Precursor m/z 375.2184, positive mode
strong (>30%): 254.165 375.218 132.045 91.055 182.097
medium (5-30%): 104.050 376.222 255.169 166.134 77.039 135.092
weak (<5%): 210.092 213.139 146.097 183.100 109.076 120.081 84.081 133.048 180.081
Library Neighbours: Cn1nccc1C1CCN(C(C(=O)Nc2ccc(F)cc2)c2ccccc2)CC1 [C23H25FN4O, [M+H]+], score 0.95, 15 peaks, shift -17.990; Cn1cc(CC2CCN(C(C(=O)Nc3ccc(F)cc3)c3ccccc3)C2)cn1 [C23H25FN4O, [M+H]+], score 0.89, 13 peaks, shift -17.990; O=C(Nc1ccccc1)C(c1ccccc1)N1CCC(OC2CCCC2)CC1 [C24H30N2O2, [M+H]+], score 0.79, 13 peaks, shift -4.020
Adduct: [M+H]+
Candidate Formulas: C23H26N4O (+1.2 ppm), C19H31FO6 (+1.8 ppm), C15H30N6O3S (+3.0 ppm), C13H27FN10S (-3.7 ppm), C12H32Cl2N8O (+9.4 ppm); 53 CHNOPSFCl formulas within 10 ppm
Formula: C23H26N4O
Fragments: 254.165 C16H20N3+; 182.097 C13H12N+; 166.134 C9H16N3+; 135.092 C8H11N2+; 132.045 C8H6NO+; 104.050 C7H6N+; 91.055 C7H7+; 77.039 C6H5+
Smiles: n1cc(C2CCN(C(C(=O)Nc3ccccc3)c3ccccc3)CC2)cn1C
Name: 2-[4-(1-methyl-1H-pyrazol-4-yl)piperidin-1-yl]-N,2-diphenylacetamide
Instrument: Bruker timsTOF Pro 2
Collision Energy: stepped 20/40/60 eV
Ccs: 202.5
